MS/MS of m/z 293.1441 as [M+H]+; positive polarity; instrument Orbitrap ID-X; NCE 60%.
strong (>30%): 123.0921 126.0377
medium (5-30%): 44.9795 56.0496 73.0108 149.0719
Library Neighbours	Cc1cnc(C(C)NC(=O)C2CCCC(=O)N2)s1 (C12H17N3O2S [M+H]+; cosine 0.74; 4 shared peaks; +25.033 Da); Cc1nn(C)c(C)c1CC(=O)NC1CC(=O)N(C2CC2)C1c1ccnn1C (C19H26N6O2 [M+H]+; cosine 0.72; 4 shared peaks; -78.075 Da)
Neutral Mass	292.1358
Formula	C14H20N4OS
Fragments	149.0719 C8H9N2O+; 126.0377 C6H8NS+; 123.0921 C7H11N2+; 56.0496 C3H6N+
Groups	amide, pyrazole, thiazole
Smiles	Cc1csc(C(C)NC(=O)Cc2c(C)nn(C)c2C)n1
